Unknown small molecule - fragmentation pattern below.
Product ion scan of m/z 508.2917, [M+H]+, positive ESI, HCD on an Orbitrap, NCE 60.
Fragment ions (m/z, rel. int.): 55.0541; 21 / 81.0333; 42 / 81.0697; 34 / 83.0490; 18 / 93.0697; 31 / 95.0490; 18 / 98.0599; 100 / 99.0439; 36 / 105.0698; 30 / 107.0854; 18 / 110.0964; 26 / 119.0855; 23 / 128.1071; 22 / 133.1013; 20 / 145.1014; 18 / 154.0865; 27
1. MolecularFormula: C27H41NO8
2. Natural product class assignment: Fatty acids > Fatty amides > N-acyl amines
3. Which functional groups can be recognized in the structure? ester; amide; alcohol; epoxide
4. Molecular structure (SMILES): CC(=O)OC(C)C=CC(=O)NC1CC(C)C(CC=C(C)C=CC2OC(C)(O)CC3(CO3)C2O)OC1C
5. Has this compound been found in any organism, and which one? Burkholderia thailandensis
